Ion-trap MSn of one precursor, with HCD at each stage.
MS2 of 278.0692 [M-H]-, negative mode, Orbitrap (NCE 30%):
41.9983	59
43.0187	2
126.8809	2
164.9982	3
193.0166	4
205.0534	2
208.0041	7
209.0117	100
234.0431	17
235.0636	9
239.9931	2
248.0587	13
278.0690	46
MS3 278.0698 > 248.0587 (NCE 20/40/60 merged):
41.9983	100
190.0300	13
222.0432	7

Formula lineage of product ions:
C13H13ClN3O2- -(CH2O)-> C12H11ClN3O-
{"formula": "C13H14ClN3O2", "smiles": "O=C1N=C(N2CCOCC2)CN1c1ccc(Cl)cc1", "name": "Imepitoin"}
